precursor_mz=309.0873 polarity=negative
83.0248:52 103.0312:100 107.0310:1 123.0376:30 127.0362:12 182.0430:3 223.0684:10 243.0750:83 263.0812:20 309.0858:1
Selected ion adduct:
[M+HCOO]-
Formula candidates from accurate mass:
C11H12F4N2O (+2.0 ppm), C14H11F3N2 (+6.3 ppm), C5H15ClF2N6O2 (-8.4 ppm); 25 CHNOPSFCl formulas within 10 ppm
From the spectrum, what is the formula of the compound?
C11H12F4N2O
Exercise: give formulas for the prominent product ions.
263.0812 C11H11F4N2O-, 243.0750 C11H10F3N2O-, 123.0376 C3H5F2N2O-, 103.0312 C3H4FN2O-, 83.0248 C3H3N2O-
DBE:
5
Proposed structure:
O=C(NCCc1ccc(F)c(F)c1)NCC(F)F
Title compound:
3-(2,2-difluoroethyl)-1-[2-(3,4-difluorophenyl)ethyl]urea
Instrument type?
Bruker timsTOF Pro 2
Which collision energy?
stepped 20/40/60 eV
Collision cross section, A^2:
163.8
